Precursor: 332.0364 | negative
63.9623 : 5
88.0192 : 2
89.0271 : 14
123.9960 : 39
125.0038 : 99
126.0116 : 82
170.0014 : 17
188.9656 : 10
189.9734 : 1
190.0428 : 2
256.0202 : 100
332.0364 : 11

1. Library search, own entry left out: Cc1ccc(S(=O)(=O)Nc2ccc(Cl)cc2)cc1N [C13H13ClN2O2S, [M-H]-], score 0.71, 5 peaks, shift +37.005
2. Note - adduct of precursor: [M-H]-
3. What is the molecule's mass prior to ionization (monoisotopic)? 333.0438
4. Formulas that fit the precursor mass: C13H16ClNO5S (-0.3 ppm), C22H7NO3 (+3.3 ppm), C14H17ClFNOS2 (+3.8 ppm); 45 CHNOPSFCl formulas within 5 ppm
5. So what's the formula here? C13H16ClNO5S
6. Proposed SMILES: COC(CS(=O)(=O)Nc1ccc(Cl)cc1C(=O)O)C1CC1
7. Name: 5-chloro-2-(2-cyclopropyl-2-methoxyethanesulfonamido)benzoic acid
8. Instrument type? Orbitrap ID-X, MSn scans merged into one pseudo-MS2
9. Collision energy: stepped or merged NCE 20/30/40/60
